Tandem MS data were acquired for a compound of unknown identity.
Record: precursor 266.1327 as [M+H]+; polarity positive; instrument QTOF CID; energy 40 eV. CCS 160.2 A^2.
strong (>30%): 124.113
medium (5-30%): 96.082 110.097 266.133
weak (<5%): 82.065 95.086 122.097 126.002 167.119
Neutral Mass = 265.1249
Precursor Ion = C13H20N3OS+
Fragments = 124.113 C8H14N+, 110.097 C7H12N+, 96.082 C6H10N+
Formula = C13H19N3OS
Rdbe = 6
Groups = amide; tertiary amine; pyrrolidine
Smiles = c1c(C(=O)NCC23CCCN2CCC3)nsc1C
